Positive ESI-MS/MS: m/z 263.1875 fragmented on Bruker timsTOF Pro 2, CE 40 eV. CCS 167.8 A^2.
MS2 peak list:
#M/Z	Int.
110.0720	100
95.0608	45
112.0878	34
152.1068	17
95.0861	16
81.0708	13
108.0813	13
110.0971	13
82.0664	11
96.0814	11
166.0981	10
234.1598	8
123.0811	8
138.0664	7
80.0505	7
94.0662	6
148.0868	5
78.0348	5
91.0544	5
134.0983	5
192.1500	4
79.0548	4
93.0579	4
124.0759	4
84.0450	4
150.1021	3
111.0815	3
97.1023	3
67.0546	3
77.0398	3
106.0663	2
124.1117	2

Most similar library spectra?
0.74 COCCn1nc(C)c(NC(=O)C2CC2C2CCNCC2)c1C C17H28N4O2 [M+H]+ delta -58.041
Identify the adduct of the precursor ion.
[M+H]+
Candidate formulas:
C12H27N2O2P (-3.0 ppm), C14H22N4O (+3.3 ppm), C13H26O5 (+8.4 ppm), C7H19FN10 (+9.2 ppm), C11H26N4OS (-9.6 ppm); 8 CHNOPSFCl formulas within 10 ppm
Provide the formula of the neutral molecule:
C14H22N4O
Connectivity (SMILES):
Cc1n[nH]c(C)c1NC(=O)C1CC1C1CCNCC1
